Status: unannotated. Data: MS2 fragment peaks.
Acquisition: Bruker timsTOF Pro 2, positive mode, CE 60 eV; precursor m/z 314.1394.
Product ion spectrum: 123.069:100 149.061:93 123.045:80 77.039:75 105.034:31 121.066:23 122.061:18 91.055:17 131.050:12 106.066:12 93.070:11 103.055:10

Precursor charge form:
[M+H]+
Mass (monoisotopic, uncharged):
313.1314
Formula, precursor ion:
C18H20NO4+
Ion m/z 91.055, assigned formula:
C7H7+
From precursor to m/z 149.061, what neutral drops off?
C9H11NO2
Structurally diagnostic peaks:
91.055 = benzyl/tropylium; 77.039 = phenyl
What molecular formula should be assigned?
C18H19NO4
Rings/DBs:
10
Tentative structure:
COc1ccc(C)cc1NC(=O)Cc1ccc2c(c1)OCCO2
